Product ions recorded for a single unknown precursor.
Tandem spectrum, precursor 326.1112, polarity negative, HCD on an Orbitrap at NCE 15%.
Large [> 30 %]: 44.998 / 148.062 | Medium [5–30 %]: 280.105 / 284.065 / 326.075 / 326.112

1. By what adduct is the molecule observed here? [M+HCOO]-
2. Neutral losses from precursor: CH2O2 (formic acid from the adduct) to 280.105
3. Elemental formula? C11H15N5O4
4. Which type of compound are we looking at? Nucleosides, nucleotides, and analogues / Purine nucleosides
5. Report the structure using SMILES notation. Cc1nc(N)c2ncn(C3OC(CO)C(O)C3O)c2n1
6. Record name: 2-Methyladenosine
